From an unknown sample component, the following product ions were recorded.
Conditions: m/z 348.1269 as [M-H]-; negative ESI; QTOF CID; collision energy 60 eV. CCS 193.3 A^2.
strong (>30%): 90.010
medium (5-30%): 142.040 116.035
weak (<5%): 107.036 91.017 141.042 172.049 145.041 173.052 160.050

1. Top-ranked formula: C19H16FN5O
2. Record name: 4-(5-amino-4-cyano-1H-pyrazol-1-yl)-N-[2-(4-fluorophenyl)ethyl]benzamide
3. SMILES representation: N#Cc1cnn(-c2ccc(C(=O)NCCc3ccc(F)cc3)cc2)c1N
